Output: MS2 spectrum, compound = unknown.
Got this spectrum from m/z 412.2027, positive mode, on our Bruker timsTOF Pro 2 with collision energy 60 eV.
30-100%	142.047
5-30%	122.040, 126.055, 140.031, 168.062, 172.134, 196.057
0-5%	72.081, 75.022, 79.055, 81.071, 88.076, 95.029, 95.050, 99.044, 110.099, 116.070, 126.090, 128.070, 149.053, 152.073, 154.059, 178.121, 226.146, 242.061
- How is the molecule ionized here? [M+NH4]+
- Mass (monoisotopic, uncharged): 394.1704
- Proposed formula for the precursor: C20H28F2N3O4+
- Fragment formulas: 196.057 C10H8F2NO+; 172.134 C9H18NO2+; 168.062 C9H8F2N+; 142.047 C7H6F2N+; 140.031 C7H4F2N+; 126.055 C6H8NO2+; 122.040 C7H5FN+; 95.029 C6H4F+
- Annotate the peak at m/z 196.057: C10H8F2NO+
- If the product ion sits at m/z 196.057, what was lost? C10H20N2O3
- What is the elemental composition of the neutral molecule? C20H24F2N2O4
- RDB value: 9
- Groups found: amide; lactam; benzene ring; aryl fluoride
- Resolved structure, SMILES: c1(F)cccc(F)c1N1CC(C(=O)N2CCOCC3(CCOCC3)C2)CC1=O
